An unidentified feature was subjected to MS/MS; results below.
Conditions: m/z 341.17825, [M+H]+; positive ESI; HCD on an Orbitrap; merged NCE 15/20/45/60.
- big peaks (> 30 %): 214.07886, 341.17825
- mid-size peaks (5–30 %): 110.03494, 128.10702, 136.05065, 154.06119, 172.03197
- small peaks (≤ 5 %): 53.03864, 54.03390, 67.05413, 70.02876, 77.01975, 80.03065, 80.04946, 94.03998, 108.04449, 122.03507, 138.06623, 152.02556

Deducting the [M+H]+ adduct from the precursor gives 341.17825 - 1.0073 = 340.1710 Da.
Accurate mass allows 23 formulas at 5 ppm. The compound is C16H22F2N4O2 (-0.3 ppm, 7 rings plus double bonds).
Diagnostic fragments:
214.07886 C9H10F2N3O+, loss of C7H13NO
172.03197 C6H4F2N3O+, loss of C10H19NO
154.06119 C6H8N3O2+, loss of C10H15F2N
136.05065 C6H6N3O+, loss of C10H17F2NO
128.10702 C7H14NO+, loss of C9H9F2N3O
110.03494 C4H4N3O+, loss of C12H19F2NO
94.03998 C4H4N3+, loss of C12H19F2NO2
Likely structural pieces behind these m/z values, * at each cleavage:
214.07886 *C(=O)c1cnn2c1NC(C)CC2C(F)F
128.10702 *N1CCOC2CCCC21
Conclusion: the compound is CC1CC(C(F)F)n2ncc(C(=O)N3CCOC4CCCC43)c2N1, formula C16H22F2N4O2.
